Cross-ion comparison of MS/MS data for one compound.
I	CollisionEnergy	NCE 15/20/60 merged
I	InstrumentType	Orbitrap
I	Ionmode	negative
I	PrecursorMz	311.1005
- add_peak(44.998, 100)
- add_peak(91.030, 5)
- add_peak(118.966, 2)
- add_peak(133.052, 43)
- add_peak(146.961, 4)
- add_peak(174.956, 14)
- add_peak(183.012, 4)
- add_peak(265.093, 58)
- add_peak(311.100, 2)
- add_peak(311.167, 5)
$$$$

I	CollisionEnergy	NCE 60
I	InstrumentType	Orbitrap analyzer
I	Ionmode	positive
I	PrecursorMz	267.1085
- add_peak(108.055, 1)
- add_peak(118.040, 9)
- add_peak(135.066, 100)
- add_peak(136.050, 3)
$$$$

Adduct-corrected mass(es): 266.1023 from 311.1005 as [M+HCOO]-, 266.1012 from 267.1085 as [M+H]+.
1. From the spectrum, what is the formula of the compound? C11H14N4O4
2. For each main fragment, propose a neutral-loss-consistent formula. from the [M+HCOO]- precursor, 265.093 C11H13N4O4-; 133.052 C6H5N4-
3. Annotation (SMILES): c1nc(N)c2ccn(C3OC(CO)C(O)C3O)c2n1
4. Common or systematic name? tubercidin
5. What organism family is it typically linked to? Streptomycetaceae
